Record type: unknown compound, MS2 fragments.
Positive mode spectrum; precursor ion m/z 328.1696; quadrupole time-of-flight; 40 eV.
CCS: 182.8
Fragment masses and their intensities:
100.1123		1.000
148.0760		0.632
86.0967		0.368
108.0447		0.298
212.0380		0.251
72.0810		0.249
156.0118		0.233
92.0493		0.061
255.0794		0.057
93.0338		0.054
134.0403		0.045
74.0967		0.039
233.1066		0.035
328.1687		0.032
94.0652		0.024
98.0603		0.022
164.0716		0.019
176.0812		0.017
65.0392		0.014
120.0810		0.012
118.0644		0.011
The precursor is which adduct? [M+H]+. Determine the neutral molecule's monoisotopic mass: 327.1617. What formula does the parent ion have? C15H26N3O3S+. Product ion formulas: 148.0760 C9H10NO+, 100.1123 C6H14N+, 86.0967 C5H12N+. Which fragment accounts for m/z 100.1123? C6H14N+. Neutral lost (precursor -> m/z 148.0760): C6H16N2O2S. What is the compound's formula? C15H25N3O3S. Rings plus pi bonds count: 5. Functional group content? amide, tertiary amine, sulfonamide, benzene ring. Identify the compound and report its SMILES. CCC(=O)Nc1ccc(S(=O)(=O)NCCN(CC)CC)cc1.
